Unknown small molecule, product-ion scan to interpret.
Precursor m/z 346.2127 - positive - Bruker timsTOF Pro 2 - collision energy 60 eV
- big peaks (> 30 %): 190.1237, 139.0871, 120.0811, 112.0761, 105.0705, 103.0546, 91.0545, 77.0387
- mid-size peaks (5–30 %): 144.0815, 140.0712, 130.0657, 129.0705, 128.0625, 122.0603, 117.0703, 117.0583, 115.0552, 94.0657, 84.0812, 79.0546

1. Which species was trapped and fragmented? [M+H]+
2. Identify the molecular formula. C19H27N3O3
3. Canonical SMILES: c1cccc(C(CN2CCOCC2)NC(=O)C2CCN(C)C(=O)C2)c1
